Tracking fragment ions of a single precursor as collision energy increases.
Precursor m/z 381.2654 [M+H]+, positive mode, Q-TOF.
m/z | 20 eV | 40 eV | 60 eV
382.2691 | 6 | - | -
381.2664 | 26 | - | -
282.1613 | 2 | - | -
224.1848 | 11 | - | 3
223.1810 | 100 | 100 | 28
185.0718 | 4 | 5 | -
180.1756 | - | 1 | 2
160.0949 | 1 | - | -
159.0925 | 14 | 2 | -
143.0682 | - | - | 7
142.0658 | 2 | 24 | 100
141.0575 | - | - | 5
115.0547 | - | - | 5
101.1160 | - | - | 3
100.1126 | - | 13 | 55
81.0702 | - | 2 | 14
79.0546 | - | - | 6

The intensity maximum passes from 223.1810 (C13H23N2O+) at low energy to 142.0658 (C10H8N+) at high energy.
Question: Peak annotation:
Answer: 223.1810 C13H23N2O+; 159.0925 C10H11N2+; 142.0658 C10H8N+; 100.1126 C6H14N+; 81.0702 C6H9+
Question: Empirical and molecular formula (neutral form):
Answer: C23H32N4O
Question: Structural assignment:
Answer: C1CC(C)CCN1C1CCC(NC(=O)NCc2cccc3cccnc23)CC1
